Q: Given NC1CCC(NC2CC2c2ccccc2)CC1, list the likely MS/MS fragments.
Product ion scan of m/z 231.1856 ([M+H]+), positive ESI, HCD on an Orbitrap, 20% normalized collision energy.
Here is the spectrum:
strong (>30%): 98.0963 [C6H12N+]
medium (5-30%): 117.0699 [C9H9+] 81.0697 [C6H9+]
weak (<5%): 214.1598 [C15H20N+]
